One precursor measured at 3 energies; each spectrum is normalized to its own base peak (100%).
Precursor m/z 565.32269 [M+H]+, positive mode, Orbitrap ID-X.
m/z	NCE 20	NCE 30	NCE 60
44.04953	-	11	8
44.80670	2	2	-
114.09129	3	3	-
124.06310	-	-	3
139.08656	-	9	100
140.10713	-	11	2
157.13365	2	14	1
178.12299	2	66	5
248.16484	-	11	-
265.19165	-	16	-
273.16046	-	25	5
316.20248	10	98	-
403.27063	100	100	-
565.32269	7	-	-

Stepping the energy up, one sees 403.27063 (C22H35N4O3+) lose its lead to 139.08656 (C7H11N2O+).
- Write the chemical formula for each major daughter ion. 403.27063 C22H35N4O3+, 316.20248 C18H26N3O2+, 273.16046 C16H21N2O2+, 265.19165 C15H25N2O2+, 248.16484 C15H22NO2+, 178.12299 C11H16NO+, 157.13365 C8H17N2O+, 140.10713 C8H14NO+
- Assigned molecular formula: C28H44N4O8
- Canonical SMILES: Cc1cc(OCCCNCC(C)(C)C(N)=O)ccc1Cc1c(OC2OC(CO)C(O)C(O)C2O)n[nH]c1C(C)C
- Name: Mizagliflozin
